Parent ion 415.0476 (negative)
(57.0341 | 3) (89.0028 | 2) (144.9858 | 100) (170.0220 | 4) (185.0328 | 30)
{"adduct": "[M-H]-", "candidate_formulas": "C18H13ClF4N2O3 (-0.5 ppm), C9H17F4N4O6PS (+1.5 ppm), C16H12N6O6S (+2.3 ppm); 154 CHNOPSFCl formulas within 5 ppm", "formula": "C18H13ClF4N2O3", "precursor_ion": "C18H12ClF4N2O3-", "fragments": "185.0328 C8H4F3N2-, 170.0220 C8H3F3N-, 144.9858 C6H3ClFO-", "groups": "amide, alcohol, nitrile, benzene ring, trifluoromethyl, aryl fluoride, aryl chloride", "name": "S-23", "smiles": "CC(O)(COc1ccc(Cl)c(F)c1)C(=O)Nc1ccc(C#N)c(C(F)(F)F)c1", "instrument": "Orbitrap ID-X", "collision_energy": "NCE 60"}
